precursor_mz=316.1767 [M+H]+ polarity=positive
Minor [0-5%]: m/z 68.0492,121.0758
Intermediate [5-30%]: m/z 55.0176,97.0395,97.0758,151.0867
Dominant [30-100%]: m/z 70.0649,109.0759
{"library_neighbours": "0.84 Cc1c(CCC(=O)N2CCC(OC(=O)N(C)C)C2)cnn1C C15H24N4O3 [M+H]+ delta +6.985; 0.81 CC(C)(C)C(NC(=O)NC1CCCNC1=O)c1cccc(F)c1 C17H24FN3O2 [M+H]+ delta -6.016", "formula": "C16H21N5O2", "smiles": "Cc1n[nH]c(C)c1CCC(=O)N1CCC(Oc2cccnn2)C1", "instrument": "Orbitrap ID-X", "collision_energy": "NCE 60"}
